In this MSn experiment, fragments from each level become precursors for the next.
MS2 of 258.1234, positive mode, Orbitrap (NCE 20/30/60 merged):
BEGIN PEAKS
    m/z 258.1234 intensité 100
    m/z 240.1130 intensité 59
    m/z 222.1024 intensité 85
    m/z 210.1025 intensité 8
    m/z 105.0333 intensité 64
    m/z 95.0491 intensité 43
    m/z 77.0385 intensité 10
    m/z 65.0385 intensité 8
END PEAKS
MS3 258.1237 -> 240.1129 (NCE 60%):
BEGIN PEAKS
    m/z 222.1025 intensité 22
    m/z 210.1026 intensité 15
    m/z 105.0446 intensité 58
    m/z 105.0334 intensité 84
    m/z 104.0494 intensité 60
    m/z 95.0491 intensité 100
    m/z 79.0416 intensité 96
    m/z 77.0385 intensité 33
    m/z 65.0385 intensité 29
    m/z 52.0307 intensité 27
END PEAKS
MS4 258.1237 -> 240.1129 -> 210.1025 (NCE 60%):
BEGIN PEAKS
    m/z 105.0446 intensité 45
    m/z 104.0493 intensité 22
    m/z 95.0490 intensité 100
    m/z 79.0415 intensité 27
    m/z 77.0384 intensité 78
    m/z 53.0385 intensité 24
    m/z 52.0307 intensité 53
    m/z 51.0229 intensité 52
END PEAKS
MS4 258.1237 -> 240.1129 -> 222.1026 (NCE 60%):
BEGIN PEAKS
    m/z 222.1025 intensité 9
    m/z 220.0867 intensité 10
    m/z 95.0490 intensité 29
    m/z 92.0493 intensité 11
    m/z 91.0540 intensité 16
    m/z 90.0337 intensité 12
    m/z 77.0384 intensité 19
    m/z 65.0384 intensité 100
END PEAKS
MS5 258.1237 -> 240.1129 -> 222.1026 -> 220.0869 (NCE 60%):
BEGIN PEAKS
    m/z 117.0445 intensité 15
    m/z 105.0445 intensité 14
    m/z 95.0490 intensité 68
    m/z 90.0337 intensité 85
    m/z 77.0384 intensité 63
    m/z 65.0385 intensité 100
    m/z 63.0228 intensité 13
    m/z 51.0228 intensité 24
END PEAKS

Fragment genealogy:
C14H16N3O2+ -(H2O)-> C14H14N3O+ -(CH2O)-> C13H12N3+
C14H16N3O2+ -(H2O)-> C14H14N3O+ -(H2O)-> C14H12N3+ -(H2)-> C14H10N3+
Ion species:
[M+H]+
Chemical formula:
C14H15N3O2
Deduced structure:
O=C(Nc1cc(C2CCCO2)n[nH]1)c1ccccc1
